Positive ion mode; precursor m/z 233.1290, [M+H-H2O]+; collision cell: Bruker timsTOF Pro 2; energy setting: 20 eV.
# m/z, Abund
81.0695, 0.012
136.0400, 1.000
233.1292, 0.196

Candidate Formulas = C13H18N2O3 (+2.2 ppm), C11H20F2N2S (+3.0 ppm), C12H23ClO3 (-5.1 ppm), C13H21ClF2 (+9.2 ppm); 10 CHNOPSFCl formulas within 10 ppm
Formula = C13H18N2O3
Fragments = 136.0400 C7H6NO2+
Smiles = Cn1cc(C(=O)NCC2(O)CCCC2)ccc1=O
